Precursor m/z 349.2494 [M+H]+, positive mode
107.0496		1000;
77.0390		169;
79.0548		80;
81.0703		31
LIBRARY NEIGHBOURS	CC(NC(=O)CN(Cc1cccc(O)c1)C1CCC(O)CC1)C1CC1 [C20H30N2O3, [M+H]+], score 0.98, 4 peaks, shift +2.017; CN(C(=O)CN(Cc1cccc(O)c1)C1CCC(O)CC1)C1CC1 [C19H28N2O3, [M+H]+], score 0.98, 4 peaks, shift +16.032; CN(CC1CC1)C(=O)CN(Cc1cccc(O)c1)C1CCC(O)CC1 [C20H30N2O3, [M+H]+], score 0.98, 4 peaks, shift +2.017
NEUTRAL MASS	348.2413
FORMULA	C20H32N2O3
FRAGMENTS	107.0496 C7H7O+; 79.0548 C6H7+; 77.0390 C6H5+
DIAGNOSTIC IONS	77.0390 = phenyl
SMILES	CCC(C)(C)NC(=O)CN(Cc1cccc(O)c1)C1CCC(O)CC1
NAME	2-[(4-hydroxycyclohexyl)[(3-hydroxyphenyl)methyl]amino]-N-(2-methylbutan-2-yl)acetamide
INSTRUMENT	Bruker timsTOF Pro 2
COLLISION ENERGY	60 eV
CCS	191.6
